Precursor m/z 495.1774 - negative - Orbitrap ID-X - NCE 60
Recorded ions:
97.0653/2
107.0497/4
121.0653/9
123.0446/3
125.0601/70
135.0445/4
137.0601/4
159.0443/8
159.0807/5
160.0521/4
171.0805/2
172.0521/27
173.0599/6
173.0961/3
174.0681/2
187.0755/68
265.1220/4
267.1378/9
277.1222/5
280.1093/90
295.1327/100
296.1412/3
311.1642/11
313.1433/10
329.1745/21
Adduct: [M+Cl]-
Formula: C25H32O8
Groups: carboxylic acid; ester; ketone; alcohol; steroid-type tetracycle
Name: Prednisolone hemisuccinate
Smiles: C1CC(O)(C(=O)COC(=O)CCC(=O)O)C2(C)CC(O)C3C(CCC4=CC(=O)C=CC43C)C12
